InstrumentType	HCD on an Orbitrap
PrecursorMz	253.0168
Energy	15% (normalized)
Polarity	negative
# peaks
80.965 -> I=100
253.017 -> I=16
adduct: [M-H]-
candidate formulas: C13H7N2O2P (-1.7 ppm), C9H7ClF4N2 (+2.7 ppm), C11H10O5S (-3.2 ppm), C9H4F2N4O3 (-4.2 ppm); 15 CHNOPSFCl formulas within 5 ppm
formula: C11H10O5S
class: Benzenoids > Naphthalenes > Naphthoquinones
smiles: CC1(S(=O)(=O)O)CC(=O)c2ccccc2C1=O
name: Menadione bisulfite
